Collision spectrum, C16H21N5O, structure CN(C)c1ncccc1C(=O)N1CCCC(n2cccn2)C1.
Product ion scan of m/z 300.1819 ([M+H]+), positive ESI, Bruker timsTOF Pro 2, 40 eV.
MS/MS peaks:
strong (>30%): 149.0713 [C8H9N2O+]
medium (5-30%): 78.0346 [C5H4N+] 121.0765 [C7H9N2+]
weak (<5%): 80.0502 [C5H6N+] 92.0499 [C6H6N+] 94.0657 [C6H8N+] 121.0402 [C6H5N2O+] 131.0610 [C8H7N2+]
